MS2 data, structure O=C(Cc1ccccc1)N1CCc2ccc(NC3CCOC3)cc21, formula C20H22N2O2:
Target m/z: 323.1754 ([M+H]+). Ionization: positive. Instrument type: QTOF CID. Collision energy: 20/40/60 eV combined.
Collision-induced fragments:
STRONG:
134.0843 135.0922 253.1344 323.1763
MEDIUM:
91.0548 118.0657 133.0766 158.0850 159.0925 187.1237 205.1343 277.1344 295.1448 305.1659
WEAK:
157.0771 177.1031 252.1264
CCS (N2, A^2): 185.8
